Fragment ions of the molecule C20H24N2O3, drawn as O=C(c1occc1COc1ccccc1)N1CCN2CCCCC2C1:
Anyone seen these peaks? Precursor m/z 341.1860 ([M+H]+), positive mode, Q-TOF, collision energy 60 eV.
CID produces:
m/z 145.0650 ... 6 [C10H9O+]; 138.1158 ... 73 [C8H14N2+]; 137.1081 ... 85 [C8H13N2+]; 127.0548 ... 7 [C10H7+]; 123.0922 ... 14 [C7H11N2+]; 120.0813 ... 15 [C8H10N+]; 115.0547 ... 4; 110.0969 ... 15 [C7H12N+]; 109.0787 ... 13; 109.0290 ... 100 [C6H5O2+]; 108.0813 ... 6 [C7H10N+]; 96.0813 ... 12 [C6H10N+]; 95.0633 ... 9; 94.0660 ... 6 [C6H8N+]; 82.0657 ... 8 [C5H8N+]; 82.0529 ... 5 [C4H6N2+].
